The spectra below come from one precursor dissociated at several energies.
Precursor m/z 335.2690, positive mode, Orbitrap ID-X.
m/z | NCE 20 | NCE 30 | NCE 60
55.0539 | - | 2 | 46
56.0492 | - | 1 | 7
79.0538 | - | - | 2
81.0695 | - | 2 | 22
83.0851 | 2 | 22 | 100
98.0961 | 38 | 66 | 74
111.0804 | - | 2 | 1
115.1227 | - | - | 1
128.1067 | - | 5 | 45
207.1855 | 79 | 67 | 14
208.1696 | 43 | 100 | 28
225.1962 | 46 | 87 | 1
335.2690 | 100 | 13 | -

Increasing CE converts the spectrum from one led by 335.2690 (C20H35N2O2+) to one led by 83.0851 (C6H11+).
Adduct: [M+H]+
Fragments: 225.1962 C13H25N2O+, 208.1696 C13H22NO+, 207.1855 C13H23N2+, 128.1067 C7H14NO+, 98.0961 C6H12N+, 83.0851 C6H11+, 81.0695 C6H9+, 55.0539 C4H7+
Formula: C20H34N2O2
Smiles: O=C(NC1CCCCC1NC(=O)C1CCCCC1)C1CCCCC1
Name: N-{2-[(cyclohexylcarbonyl)amino]cyclohexyl}cyclohexanecarboxamide
